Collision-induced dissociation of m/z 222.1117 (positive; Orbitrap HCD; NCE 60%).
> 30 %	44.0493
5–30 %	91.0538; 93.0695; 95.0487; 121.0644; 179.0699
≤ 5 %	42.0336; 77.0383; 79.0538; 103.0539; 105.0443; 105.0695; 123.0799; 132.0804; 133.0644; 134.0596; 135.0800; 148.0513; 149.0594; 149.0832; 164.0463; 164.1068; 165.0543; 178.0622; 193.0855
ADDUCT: [M+H]+
FORMULA: C12H15NO3
SMILES: O(C)c1c2c(cc3c1OCO3)CCN(C)C2
NAME: Hydrocotarnine
REPORTED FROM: Corydalis ophiocarpa, Corydalis ochotensis, Corydalis heterocarpa
